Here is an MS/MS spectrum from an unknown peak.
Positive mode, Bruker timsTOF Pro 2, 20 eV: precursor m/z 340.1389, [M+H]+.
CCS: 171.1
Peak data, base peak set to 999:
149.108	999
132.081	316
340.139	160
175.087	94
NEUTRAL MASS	339.1307
PRECURSOR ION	C15H17F3N5O+
FRAGMENTS	175.087 C10H11N2O+
FORMULA	C15H16F3N5O
RDBE	9
GROUPS	urea; pyridine; pyrazole; trifluoromethyl
SMILES	Cn1cc(NC(=O)NC2CCCc3cccnc32)c(C(F)(F)F)n1
